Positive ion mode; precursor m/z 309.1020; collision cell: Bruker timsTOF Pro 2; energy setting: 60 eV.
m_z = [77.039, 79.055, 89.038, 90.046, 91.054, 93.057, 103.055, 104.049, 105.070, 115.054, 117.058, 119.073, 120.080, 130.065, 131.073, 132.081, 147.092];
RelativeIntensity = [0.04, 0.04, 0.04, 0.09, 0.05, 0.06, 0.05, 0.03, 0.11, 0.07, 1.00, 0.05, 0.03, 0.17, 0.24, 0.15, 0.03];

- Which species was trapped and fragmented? [M+H]+
- Possible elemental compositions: C13H16N4O3S (+1.3 ppm), C11H18FN2O5P (+3.2 ppm), C12H20O7S (+5.7 ppm); 55 CHNOPSFCl formulas within 10 ppm
- What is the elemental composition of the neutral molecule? C13H16N4O3S
- Structurally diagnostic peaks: 91.054 = benzyl/tropylium, 77.039 = phenyl
- Best-matching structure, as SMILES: Cc1onc(N)c1S(=O)(=O)NCc1ccc2c(c1)CNC2
- Best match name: 3-amino-N-[(2,3-dihydro-1H-isoindol-5-yl)methyl]-5-methyl-1,2-oxazole-4-sulfonamide
